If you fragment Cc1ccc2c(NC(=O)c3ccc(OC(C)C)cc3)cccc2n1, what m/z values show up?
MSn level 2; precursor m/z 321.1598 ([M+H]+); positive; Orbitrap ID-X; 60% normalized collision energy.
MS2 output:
111.0437; 0.04 | 121.0281; 1.00 | 158.0837; 0.19 | 159.0915; 0.51 | 160.0757; 0.29 | 185.0705; 0.05 | 279.1136; 0.12
